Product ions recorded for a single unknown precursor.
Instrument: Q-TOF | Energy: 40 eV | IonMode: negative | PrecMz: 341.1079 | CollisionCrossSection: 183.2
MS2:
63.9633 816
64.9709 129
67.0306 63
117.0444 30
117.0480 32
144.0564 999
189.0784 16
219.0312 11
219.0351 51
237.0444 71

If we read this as [M-H]-, the neutral should be 341.1079 + 1.0073 = 342.1152 Da.
Exam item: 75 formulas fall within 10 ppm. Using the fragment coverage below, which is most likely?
C17H18N4O2S +0.4 ppm, 100%
C14H19FN4O3S -3.0 ppm, 100%
C15H23N2O3PS -4.5 ppm, 100%
C16H23ClN2O2S -5.0 ppm, 100%
Coverage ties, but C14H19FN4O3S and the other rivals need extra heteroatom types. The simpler C17H18N4O2S is right (+0.4 ppm; RDBE 11).
Explained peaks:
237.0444 C9H9N4O2S-, loss of C8H8
144.0564 C8H6N3-, loss of C9H11NO2S
67.0306 C3H3N2-, loss of C14H14N2O2S
64.9709 HO2S-, loss of C17H16N4
63.9633 O2S-, loss of C17H17N4
The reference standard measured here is 1-(2-methylphenyl)-N-{[6-(1H-pyrazol-1-yl)pyridin-3-yl]methyl}methanesulfonamide, C17H18N4O2S, Cc1ccccc1CS(=O)(=O)NCc1ccc(-n2cccn2)nc1.
